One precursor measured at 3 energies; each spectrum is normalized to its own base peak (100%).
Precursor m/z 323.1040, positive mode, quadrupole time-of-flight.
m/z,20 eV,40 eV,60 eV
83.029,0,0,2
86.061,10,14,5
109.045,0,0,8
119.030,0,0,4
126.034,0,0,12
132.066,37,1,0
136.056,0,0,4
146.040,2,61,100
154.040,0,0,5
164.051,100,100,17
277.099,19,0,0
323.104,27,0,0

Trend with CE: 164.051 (C9H7FNO+) dominant early, 146.040 (C9H5FN+) dominant late.
1. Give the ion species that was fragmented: [M+H]+
2. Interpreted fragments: 277.099 C14H14FN2O3+, 164.051 C9H7FNO+, 146.040 C9H5FN+, 132.066 C5H10NO3+, 126.034 C9H4N+, 86.061 C4H8NO+
3. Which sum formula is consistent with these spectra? C15H15FN2O5
4. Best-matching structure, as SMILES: O=C1CC(C(=O)N2CCOC(C(=O)O)C2)c2ccc(F)cc2N1
